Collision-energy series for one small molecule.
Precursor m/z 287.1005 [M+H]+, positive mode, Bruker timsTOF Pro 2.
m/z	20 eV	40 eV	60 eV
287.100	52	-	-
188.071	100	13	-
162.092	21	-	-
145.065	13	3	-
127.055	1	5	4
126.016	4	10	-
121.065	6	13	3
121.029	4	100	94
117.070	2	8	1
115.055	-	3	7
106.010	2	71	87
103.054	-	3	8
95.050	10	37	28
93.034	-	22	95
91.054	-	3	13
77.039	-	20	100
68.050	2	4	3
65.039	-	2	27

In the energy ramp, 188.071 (C11H10NO2+) starts as the base peak and 77.039 (C6H5+) ends as it.
Formula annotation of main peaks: 188.071 C11H10NO2+; 162.092 C10H12NO+; 145.065 C10H9O+; 121.065 C8H9O+; 121.029 C7H5O2+; 106.010 C3H2F2NO+; 95.050 C6H7O+; 93.034 C6H5O+
Determine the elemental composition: C13H13F3N2O2
Elucidated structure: C(=O)(NCC(F)(F)F)c1ccc(OCCCC#N)cc1
